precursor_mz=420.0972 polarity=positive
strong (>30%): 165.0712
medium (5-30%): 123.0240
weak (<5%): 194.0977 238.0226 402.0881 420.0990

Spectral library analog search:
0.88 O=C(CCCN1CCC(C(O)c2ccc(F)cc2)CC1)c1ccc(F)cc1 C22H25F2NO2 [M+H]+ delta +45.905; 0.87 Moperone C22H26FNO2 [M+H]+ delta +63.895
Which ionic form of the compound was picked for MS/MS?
[M+H]+
Which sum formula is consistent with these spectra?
C21H23BrFNO2
Annotate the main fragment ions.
165.0712 C10H10FO+, 123.0240 C7H4FO+
2D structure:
O=C(CCCN1CCC(O)(c2ccc(Br)cc2)CC1)c1ccc(F)cc1
Identify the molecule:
bromperidol
Instrument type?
Orbitrap ID-X
Collision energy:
NCE 30
